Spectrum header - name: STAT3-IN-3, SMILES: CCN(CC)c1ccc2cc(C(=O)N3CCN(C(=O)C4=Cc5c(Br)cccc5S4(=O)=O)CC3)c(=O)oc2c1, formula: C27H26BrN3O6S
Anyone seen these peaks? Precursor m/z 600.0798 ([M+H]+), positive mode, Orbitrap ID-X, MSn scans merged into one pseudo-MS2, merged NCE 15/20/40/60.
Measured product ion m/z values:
116.049,12
132.081,10
144.044,17 <C9H6NO+>
160.112,50 <C11H14N+>
173.084,28 <C11H11NO+>
188.107,19 <C12H14NO+>
244.097,100 <C14H14NO3+>
262.108,40
